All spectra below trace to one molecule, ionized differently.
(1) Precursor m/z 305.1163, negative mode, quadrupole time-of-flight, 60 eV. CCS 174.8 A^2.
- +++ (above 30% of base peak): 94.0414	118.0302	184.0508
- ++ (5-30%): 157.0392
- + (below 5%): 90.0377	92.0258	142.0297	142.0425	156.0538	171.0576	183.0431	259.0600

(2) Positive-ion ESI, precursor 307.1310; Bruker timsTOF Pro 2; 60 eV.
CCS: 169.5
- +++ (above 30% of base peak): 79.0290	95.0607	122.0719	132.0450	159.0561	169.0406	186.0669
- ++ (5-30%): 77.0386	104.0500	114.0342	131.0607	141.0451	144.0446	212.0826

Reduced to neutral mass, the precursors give 306.1236 from 305.1163 as [M-H]-, 306.1237 from 307.1310 as [M+H]+.
FORMULA	C16H14N6O
FRAGMENTS	from the [M+H]+ precursor, 186.0669 C10H8N3O+; 169.0406 C10H5N2O+; 141.0451 C9H5N2+; 122.0719 C6H8N3+; 79.0290 C4H3N2+
SMILES	c1ccc2c(c1)oc1c(NCCNc3cnccn3)ncnc12
